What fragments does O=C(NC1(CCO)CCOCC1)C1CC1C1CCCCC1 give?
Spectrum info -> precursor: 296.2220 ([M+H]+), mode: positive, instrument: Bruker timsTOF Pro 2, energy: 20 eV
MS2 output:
pico 72.045 intens. 0.05 C3H6NO+
pico 81.070 intens. 0.05 C6H9+
pico 91.055 intens. 0.03 C7H7+
pico 93.071 intens. 0.08 C7H9+
pico 99.081 intens. 0.02 C6H11O+
pico 111.081 intens. 0.04 C7H11O+
pico 133.102 intens. 0.07 C10H13+
pico 146.119 intens. 0.04 C7H16NO2+
pico 151.113 intens. 0.06 C10H15O+
pico 168.139 intens. 1.00 C10H18NO+
pico 169.124 intens. 0.03 C10H17O2+
pico 296.223 intens. 0.21 C17H30NO3+
CCS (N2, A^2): 176.0
